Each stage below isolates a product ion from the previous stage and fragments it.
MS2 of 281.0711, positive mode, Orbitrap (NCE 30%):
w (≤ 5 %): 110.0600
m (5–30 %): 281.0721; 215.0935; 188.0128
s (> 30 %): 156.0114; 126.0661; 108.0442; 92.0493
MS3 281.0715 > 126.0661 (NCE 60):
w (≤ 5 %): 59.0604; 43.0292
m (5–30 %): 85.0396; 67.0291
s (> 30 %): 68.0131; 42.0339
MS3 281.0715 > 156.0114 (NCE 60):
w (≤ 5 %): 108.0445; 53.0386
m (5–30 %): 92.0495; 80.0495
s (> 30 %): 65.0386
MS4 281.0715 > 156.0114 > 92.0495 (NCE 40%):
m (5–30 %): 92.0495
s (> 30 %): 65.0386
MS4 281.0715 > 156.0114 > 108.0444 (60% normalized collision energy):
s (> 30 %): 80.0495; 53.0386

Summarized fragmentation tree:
C11H13N4O3S+ -(C6H5NO2S)-> C5H8N3O+
C11H13N4O3S+ -(C5H7N3O)-> C6H6NO2S+ -(O2S)-> C6H6N+
C11H13N4O3S+ -(C5H7N3O)-> C6H6NO2S+ -(OS)-> C6H6NO+
Adduct: [M+H]+
Formula: C11H12N4O3S
Class: Benzenesulfonamides
Smiles: COc1cc(NS(=O)(=O)c2ccc(N)cc2)ncn1
Name: sulfamonomethoxine
